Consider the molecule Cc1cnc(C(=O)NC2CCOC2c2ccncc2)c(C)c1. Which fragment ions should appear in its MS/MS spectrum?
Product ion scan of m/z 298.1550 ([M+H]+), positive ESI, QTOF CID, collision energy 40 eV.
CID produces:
79.0425 | 30 C5H5N+
80.0503 | 23 C5H6N+
103.0548 | 21 C8H7+
106.0657 | 135 C7H8N+
120.0814 | 72 C8H10N+
130.0655 | 29 C9H8N+
133.0528 | 34 C8H7NO+
134.0601 | 29 C8H8NO+
146.0607 | 55 C9H8NO+
148.0762 | 999 C9H10NO+
Collision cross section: 177.8
